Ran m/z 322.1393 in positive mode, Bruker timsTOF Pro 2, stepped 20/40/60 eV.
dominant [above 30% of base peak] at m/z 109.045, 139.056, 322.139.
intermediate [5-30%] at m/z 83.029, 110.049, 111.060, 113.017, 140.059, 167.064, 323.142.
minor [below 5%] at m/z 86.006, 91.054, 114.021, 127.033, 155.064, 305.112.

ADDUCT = [M+H]+
NEUTRAL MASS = 321.1311
FORMULA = C16H20FN3OS
SMILES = COc1ccc(F)cc1CNC1CCN(c2nccs2)CC1
